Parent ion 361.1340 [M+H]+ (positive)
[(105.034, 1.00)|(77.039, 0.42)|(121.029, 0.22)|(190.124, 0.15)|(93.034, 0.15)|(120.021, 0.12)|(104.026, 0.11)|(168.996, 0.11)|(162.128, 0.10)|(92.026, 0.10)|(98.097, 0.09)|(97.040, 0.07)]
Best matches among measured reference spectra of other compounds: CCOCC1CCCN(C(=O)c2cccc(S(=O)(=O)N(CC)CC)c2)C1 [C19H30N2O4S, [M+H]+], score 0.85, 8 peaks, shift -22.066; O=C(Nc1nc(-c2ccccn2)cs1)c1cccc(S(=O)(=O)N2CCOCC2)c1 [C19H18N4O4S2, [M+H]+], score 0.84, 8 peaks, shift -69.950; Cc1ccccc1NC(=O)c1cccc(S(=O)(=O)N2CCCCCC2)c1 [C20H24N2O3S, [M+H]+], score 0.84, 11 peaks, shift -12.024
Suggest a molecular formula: C17H20N4O3S
Putative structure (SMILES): O=C(Nc1ccncn1)c1cccc(S(=O)(=O)N2CCCCCC2)c1
Instrument: Bruker timsTOF Pro 2
Energy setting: 60 eV
CCS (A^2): 197.1
